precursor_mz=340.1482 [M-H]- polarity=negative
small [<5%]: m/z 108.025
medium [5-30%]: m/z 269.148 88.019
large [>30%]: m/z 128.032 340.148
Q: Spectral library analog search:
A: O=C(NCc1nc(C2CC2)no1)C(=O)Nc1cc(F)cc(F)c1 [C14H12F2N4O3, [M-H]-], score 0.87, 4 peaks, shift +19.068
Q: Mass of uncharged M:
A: 341.1551
Q: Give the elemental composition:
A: C16H21F2N3O3
Q: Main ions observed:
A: 128.032 C6H4F2N-, 108.025 C6H3FN-, 88.019 C6H2N-
Q: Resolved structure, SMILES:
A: O=C(NCCCN1CCC(O)CC1)C(=O)Nc1ccc(F)c(F)c1
Q: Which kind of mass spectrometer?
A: Bruker timsTOF Pro 2
Q: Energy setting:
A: 20/40/60 eV combined
Q: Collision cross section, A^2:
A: 180.5
